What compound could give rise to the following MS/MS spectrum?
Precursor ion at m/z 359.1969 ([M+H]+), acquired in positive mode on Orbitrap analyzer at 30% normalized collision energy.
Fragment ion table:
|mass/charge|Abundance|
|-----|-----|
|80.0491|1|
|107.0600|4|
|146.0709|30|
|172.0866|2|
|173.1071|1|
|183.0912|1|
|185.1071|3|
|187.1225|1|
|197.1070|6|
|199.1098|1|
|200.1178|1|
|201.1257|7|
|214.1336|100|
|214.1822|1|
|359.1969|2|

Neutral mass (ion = [M+H]+): 359.1969 - 1.0073 = 358.1896 Da.
Against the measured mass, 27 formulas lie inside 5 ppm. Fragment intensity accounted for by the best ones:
C11H28FN6O4P +0.7 ppm, 71%
C13H26N8O2S -0.9 ppm, 27%
C21H22N6 -2.7 ppm, 100%
C14H27N6O3P +3.9 ppm, 28%
C15H26F4N2O3 +4.7 ppm, 70%
Given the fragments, C21H22N6 is the most plausible formula (-2.7 ppm; RDBE 14).
My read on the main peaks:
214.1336 C13H16N3+, loss of C8H7N3
201.1257 C12H15N3+, loss of C9H8N3
197.1070 C13H13N2+, loss of C8H10N4
185.1071 C12H13N2+, loss of C9H10N4
146.0709 C8H8N3+, loss of C13H15N3
107.0600 C6H7N2+, loss of C15H16N4
Fragment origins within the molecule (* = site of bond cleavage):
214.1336 *CNc1cnn(-c2ccccc2C)c1CC
201.1257 *Nc1cnn(-c2ccccc2C)c1CC
185.1071 *c1cnn(-c2ccccc2C)c1CC
146.0709 *c1ncnn1-c1ccccc1
ID: CCc1c(NCc2ncnn2-c2ccccc2)cnn1-c1ccccc1C  FORMULA: C21H22N6
